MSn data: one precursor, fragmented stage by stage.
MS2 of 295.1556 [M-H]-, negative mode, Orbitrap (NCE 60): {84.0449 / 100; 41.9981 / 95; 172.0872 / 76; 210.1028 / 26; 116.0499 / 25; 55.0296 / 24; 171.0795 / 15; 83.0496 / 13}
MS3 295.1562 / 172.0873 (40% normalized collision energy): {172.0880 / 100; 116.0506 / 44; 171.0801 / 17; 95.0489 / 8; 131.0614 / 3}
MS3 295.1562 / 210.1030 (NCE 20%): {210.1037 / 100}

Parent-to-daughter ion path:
C17H19N4O-, minus C7H9NO gives C10H10N3-
C17H19N4O-, minus C4H7NO gives C13H12N3-
Question: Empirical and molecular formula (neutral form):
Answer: C17H20N4O
Question: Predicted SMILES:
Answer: O=C(NC1CCc2nnc(Cc3ccccc3)n2C1)C1CC1
